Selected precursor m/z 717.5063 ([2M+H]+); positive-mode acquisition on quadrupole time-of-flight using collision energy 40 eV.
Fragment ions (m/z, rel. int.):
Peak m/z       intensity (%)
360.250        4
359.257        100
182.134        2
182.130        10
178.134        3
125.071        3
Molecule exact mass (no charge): 358.2481. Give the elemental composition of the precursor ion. C38H61N12O2+. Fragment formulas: 359.257 C19H31N6O+, 182.130 C9H16N3O+. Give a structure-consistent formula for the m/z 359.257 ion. C19H31N6O+. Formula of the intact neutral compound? C19H30N6O. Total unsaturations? 8. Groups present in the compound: secondary amine, tertiary amine, morpholine, imidazole, pyrazole. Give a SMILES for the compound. CN1CCOC(CNCc2ccnn2C2CCCC2)C1c1cncn1C.
